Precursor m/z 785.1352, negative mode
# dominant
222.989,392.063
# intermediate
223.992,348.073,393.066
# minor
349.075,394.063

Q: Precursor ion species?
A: [2M-H]-
Q: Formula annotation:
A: C18H19NO5S2
Q: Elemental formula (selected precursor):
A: C36H37N2O10S4-
Q: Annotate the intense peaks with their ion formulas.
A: 222.989 C10H7O2S2-
Q: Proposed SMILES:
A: CC1C(C(=O)O)CCCN1C(=O)c1ccc(S(=O)(=O)c2ccccc2)s1
Q: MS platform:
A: Bruker timsTOF Pro 2
Q: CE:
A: 40 eV
Q: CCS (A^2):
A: 254.5
